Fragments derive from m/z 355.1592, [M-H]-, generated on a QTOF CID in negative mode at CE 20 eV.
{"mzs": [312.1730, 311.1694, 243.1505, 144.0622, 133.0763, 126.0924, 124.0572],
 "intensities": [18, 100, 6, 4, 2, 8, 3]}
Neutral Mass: 356.1660
Precursor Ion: C16H21F2N4O3-
Fragments: 311.1694 C15H21F2N4O-, 126.0924 C7H12NO-
Neutral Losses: CO2 (carbon dioxide) to 311.1694
Formula: C16H22F2N4O3
Rdbe: 7
Groups: carboxylic acid; amide; piperidine
Name: 5-(difluoromethyl)-1-[1-(3,3-dimethylcyclobutanecarbonyl)piperidin-4-yl]-1H-1,2,3-triazole-4-carboxylic acid
Smiles: CC1(C)CC(C(=O)N2CCC(n3nnc(C(=O)O)c3C(F)F)CC2)C1
